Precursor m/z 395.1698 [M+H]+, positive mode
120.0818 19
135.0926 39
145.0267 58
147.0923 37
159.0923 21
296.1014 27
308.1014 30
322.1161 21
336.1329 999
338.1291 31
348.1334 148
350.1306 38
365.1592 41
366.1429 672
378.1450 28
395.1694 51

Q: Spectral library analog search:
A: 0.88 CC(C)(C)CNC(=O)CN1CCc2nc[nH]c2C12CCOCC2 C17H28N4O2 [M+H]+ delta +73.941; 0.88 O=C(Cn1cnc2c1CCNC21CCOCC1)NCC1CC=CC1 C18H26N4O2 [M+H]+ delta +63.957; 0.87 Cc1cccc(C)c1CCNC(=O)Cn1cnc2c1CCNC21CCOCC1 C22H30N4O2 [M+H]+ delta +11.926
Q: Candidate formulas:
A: C16H22F4N4O3 (-0.7 ppm), C19H21F3N4O2 (+2.2 ppm), C17H29F2N2O2PS (-7.7 ppm), C20H33Cl2FS (-9.8 ppm); 124 CHNOPSFCl formulas within 10 ppm
Q: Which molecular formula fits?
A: C19H21F3N4O2
Q: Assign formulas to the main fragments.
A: 366.1429 C18H19F3N3O2+, 348.1334 C18H17F3N3O+, 336.1329 C17H17F3N3O+
Q: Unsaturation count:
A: 10
Q: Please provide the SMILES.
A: O=C(Cn1cnc2c1CCNC21CCOCC1)NCc1c(F)cc(F)cc1F
Q: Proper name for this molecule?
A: 2-{1,5,6,7-tetrahydrospiro[imidazo[4,5-c]pyridine-4,4'-oxan]-1-yl}-N-[(2,4,6-trifluorophenyl)methyl]acetamide
Q: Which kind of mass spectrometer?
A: Bruker timsTOF Pro 2
Q: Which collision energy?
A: 40 eV
Q: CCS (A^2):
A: 194.7
